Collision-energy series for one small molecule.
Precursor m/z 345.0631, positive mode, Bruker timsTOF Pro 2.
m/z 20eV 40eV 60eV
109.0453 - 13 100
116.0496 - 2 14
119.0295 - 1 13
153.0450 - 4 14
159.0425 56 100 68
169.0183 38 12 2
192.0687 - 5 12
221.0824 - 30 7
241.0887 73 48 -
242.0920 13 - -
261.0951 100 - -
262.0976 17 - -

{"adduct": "[M+H]+", "fragments": "169.0183 C5H5N4OS+, 159.0425 C8H6F3+, 119.0295 C8H4F+, 109.0453 C7H6F+", "formula": "C13H11F3N4O2S", "smiles": "Cc1n[nH]c(NS(=O)(=O)Cc2ccccc2C(F)(F)F)c1C#N"}
